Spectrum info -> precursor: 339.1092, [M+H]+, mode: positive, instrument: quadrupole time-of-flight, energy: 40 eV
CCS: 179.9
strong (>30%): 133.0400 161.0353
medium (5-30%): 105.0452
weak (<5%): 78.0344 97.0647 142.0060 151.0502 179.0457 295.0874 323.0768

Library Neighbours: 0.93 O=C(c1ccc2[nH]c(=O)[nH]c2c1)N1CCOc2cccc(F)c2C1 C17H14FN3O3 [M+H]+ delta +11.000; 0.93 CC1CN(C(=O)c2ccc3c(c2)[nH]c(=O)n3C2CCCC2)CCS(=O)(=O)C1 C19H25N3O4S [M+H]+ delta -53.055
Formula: C17H14N4O4
Groups: methoxy; benzene ring; imidazole
Smiles: COc1ccc(-c2noc(-c3cccc4[nH]c(=O)[nH]c34)n2)cc1OC
Name: 4-[3-(3,4-dimethoxyphenyl)-1,2,4-oxadiazol-5-yl]-2,3-dihydro-1H-1,3-benzodiazol-2-one
